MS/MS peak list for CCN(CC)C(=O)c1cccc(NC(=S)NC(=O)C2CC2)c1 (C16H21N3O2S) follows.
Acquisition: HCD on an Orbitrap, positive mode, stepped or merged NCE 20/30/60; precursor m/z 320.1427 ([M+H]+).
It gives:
mz:
72.0442; 134.0057; 152.0162; 162.0007; 235.0902; 247.0537; 252.1168; 320.1429
RA:
4; 5; 8; 83; 100; 10; 6; 10
